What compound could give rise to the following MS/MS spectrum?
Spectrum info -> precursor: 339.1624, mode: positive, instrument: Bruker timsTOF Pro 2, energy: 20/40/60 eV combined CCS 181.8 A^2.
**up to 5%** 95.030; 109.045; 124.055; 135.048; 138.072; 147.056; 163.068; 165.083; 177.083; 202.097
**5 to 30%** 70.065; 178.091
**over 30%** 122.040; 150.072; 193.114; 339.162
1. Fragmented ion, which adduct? [M+H]+
2. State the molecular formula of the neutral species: C19H19FN4O
3. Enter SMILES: O=c1[nH]c(CN2CCN(c3ccccc3F)CC2)nc2ccccc12
4. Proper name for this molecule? 2-{[4-(2-fluorophenyl)piperazin-1-yl]methyl}-3,4-dihydroquinazolin-4-one
